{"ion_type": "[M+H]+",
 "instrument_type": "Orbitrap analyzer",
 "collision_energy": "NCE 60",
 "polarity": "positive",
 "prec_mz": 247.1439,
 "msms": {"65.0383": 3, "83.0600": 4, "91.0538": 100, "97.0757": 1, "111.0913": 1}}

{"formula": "C14H18N2O2", "smiles": "C(OC(=O)N1CCNCC12CC2)c1ccccc1"}
